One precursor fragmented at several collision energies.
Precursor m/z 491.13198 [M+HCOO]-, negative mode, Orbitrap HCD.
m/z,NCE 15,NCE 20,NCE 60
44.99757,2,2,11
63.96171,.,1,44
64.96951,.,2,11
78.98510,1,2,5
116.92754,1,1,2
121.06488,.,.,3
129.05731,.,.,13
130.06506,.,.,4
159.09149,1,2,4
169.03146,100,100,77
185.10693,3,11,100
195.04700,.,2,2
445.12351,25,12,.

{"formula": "C22H26N2O4S2", "smiles": "CCc1ccc(S(=O)(=O)C2CS(=O)(=O)CC2NCCc2c[nH]c3ccccc23)cc1"}
